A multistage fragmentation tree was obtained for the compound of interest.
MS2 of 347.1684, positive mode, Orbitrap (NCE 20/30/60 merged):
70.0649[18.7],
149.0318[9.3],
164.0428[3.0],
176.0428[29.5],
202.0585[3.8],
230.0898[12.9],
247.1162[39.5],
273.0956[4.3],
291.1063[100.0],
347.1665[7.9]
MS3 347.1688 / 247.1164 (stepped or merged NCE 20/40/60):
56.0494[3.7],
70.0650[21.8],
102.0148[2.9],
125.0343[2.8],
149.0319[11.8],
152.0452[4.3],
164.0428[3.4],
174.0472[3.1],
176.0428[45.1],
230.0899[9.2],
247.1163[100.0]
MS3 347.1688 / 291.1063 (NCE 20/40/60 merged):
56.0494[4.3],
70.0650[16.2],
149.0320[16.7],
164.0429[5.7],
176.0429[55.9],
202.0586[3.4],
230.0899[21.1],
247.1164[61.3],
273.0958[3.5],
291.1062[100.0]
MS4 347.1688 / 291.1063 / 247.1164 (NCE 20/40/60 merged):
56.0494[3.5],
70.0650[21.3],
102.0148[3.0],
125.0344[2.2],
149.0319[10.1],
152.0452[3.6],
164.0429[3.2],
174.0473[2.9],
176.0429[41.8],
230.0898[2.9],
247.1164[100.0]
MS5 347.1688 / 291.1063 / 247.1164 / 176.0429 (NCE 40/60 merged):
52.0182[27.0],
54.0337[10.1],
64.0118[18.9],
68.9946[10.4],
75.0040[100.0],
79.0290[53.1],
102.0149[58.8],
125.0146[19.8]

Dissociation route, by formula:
C15H22F3N4O2+, minus C5H8O2 gives C10H14F3N4+
C15H22F3N4O2+, minus C4H8 gives C11H14F3N4O2+, minus CO2 gives C10H14F3N4+, minus C4H9N gives C6H5F3N3+
- What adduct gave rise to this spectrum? [M+H]+
- State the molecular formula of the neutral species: C15H21F3N4O2
- Molecular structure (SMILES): CC(C)(C)OC(=O)NC1CCN(c2cc(C(F)(F)F)ncn2)CC1
